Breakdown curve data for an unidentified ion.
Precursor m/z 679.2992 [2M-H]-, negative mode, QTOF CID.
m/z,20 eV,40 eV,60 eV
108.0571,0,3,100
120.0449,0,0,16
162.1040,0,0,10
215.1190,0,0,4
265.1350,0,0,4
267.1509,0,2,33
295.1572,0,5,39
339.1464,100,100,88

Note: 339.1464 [C18H19N4O3-] is the top peak at low CE, replaced by 108.0571 [C5H6N3-] once the energy is high.
Fragment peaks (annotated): 339.1464 C18H19N4O3-; 295.1572 C17H19N4O-; 162.1040 C9H12N3-; 120.0449 C7H6NO-; 108.0571 C5H6N3-
Q: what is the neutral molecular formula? C18H20N4O3
What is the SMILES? CN(c1cccnn1)C1CCN(C(=O)c2cccc(C(=O)O)c2)CC1
